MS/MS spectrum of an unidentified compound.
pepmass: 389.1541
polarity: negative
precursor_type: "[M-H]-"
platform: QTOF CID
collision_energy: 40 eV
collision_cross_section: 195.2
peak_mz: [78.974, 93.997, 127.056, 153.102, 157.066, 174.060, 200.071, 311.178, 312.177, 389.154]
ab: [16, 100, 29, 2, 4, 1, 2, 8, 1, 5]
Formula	C20H26N2O4S
Groups	amide; methoxy; sulfonamide; benzene ring
Smiles	COc1cc2ccccc2cc1C(=O)NCC1(NS(C)(=O)=O)CCCCC1
